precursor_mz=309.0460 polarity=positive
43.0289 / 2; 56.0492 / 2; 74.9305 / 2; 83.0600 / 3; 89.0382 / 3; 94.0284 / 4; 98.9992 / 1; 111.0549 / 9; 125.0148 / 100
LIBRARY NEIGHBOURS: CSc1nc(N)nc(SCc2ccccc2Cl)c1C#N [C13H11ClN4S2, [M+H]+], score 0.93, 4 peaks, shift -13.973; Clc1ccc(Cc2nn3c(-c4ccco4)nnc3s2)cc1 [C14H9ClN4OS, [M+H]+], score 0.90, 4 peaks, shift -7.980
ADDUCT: [M+H]+
FORMULA: C14H13ClN2O2S
FRAGMENTS: 125.0148 C7H6Cl+, 111.0549 C5H7N2O+, 94.0284 C5H4NO+
SMILES: O=C(CSCc1ccccc1Cl)NN=Cc1ccco1
NAME: 2-[(2-chlorobenzyl)sulfanyl]-N'-(2-furylmethylene)acetohydrazide
INSTRUMENT: Orbitrap ID-X
COLLISION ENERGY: NCE 60%
